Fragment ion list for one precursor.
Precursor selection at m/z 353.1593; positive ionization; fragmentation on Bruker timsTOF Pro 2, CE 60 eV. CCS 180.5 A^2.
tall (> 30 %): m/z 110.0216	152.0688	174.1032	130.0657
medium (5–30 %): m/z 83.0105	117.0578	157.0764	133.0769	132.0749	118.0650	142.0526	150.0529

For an [M+H]+ ion, the uncharged species has mass 353.1593 - 1.0073 = 352.1520 Da.
formula_candidates=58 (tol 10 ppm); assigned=C17H19F3N4O; error=+2.6 ppm; rdbe=9
Going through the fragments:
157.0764 C10H9N2+, loss of C7H11F3N2O
152.0688 C6H9F3N+, loss of C11H11N3O
150.0529 C6H7F3N+, loss of C11H13N3O
142.0526 C9H6N2+, loss of C8H14F3N2O
110.0216 C3H3F3N+, loss of C14H17N3O
83.0105 C2H2F3+, loss of C15H18N4O
Parts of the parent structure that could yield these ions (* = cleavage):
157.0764 *c1cc(C)n(-c2ccccc2)n1
152.0688 *C1CCN(CC(F)(F)F)C1
150.0529 *C1CCN(CC(F)(F)F)C1
142.0526 *c1cc(*)n(-c2ccccc2)n1
With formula C17H19F3N4O, the structure that explains the spectrum is Cc1cc(NC(=O)C2CCN(CC(F)(F)F)C2)nn1-c1ccccc1.
Why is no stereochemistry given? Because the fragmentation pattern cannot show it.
